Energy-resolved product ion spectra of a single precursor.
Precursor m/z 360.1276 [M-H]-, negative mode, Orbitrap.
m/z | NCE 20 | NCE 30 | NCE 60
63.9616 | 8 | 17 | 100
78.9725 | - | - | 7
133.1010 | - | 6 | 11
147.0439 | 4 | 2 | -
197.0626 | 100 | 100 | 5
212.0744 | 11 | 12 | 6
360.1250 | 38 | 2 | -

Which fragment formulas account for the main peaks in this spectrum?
212.0744 C10H14NO2S-
Q: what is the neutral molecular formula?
C19H23NO4S
Translate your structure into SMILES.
Cc1cc(C)c(C)c(S(=O)(=O)NC(Cc2ccccc2)C(=O)O)c1C
